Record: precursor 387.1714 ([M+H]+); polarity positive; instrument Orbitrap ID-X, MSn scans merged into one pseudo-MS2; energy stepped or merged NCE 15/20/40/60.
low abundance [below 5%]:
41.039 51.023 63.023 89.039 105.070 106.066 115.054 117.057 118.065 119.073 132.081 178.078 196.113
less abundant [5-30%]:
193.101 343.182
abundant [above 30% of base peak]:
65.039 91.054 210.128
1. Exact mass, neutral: 386.1642
2. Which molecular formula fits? C21H23FN2O4
3. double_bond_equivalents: 11
4. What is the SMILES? CC(NC(=O)C(Cc1ccccc1)NC(=O)OCc1ccccc1)C(=O)CF
